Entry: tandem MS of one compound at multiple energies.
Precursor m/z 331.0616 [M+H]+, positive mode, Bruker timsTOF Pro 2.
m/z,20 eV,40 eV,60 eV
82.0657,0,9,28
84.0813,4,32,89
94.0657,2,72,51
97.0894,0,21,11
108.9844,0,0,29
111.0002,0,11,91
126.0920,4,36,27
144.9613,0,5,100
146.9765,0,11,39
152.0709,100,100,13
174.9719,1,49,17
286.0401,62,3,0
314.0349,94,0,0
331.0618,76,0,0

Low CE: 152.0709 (C8H10NO2+) most intense. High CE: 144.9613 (C6H3Cl2+) most intense.
Q: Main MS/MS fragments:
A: 314.0349 C14H14Cl2NO3+, 286.0401 C13H14Cl2NO2+, 174.9719 C7H5Cl2O+, 152.0709 C8H10NO2+, 146.9765 C6H5Cl2+, 144.9613 C6H3Cl2+, 126.0920 C7H12NO+, 111.0002 C6H4Cl+
Q: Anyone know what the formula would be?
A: C14H16Cl2N2O3
Q: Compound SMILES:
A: NC(=O)C1CCCN(C(=O)COc2ccc(Cl)cc2Cl)C1
